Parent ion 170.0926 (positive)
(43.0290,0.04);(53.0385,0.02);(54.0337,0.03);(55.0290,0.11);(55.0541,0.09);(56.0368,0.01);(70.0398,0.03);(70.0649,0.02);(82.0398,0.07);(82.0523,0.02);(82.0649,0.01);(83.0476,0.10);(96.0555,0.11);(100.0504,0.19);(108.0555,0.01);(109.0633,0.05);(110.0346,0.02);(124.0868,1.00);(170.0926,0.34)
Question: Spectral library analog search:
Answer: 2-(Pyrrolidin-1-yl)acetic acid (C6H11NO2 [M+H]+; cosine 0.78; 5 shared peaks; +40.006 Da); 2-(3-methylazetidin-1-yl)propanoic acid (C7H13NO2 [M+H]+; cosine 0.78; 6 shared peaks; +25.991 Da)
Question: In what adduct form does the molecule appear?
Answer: [M+H]+
Question: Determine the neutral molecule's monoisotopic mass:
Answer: 169.0851
Question: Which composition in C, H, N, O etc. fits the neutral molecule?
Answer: C7H11N3O2
Question: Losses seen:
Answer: CH2O2 (formic acid (or H2O + CO)) to 124.0868
Question: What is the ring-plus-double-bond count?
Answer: 4
Question: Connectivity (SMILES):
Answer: c1(C(C(=O)O)C(C)C)ncn[nH]1
Question: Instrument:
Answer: Orbitrap ID-X, MSn scans merged into one pseudo-MS2
Question: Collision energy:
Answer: stepped or merged NCE 15/20/40/60
